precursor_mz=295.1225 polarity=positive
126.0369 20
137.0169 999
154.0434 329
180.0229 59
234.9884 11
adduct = [M+H]+
candidate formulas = C11H12F2N8 (-0.3 ppm), C13H18N4O2S (+0.6 ppm), C12H20ClFN2O3 (+2.0 ppm), C8H19ClN8S (+3.5 ppm), C8H13F3N8O (-4.1 ppm); 14 CHNOPSFCl formulas within 5 ppm
formula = C13H18N4O2S
precursor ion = C13H19N4O2S+
smiles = O=C(NCc1cn2ccsc2n1)NC1CCC(O)CC1
name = 1-(4-hydroxycyclohexyl)-3-({imidazo[2,1-b][1,3]thiazol-6-yl}methyl)urea
instrument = Orbitrap ID-X
collision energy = NCE 30%
